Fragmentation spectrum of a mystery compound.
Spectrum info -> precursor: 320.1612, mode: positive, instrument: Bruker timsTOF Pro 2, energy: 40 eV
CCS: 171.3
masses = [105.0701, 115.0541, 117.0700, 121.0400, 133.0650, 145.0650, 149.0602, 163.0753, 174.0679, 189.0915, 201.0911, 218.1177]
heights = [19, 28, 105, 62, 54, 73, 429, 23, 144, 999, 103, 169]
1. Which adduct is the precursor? [M+H]+
2. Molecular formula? C16H21N3O4
3. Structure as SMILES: NC(=O)NC(=O)CCN1CCCC1c1cccc2c1OCCO2
4. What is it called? {3-[2-(2,3-dihydro-1,4-benzodioxin-5-yl)pyrrolidin-1-yl]propanoyl}urea
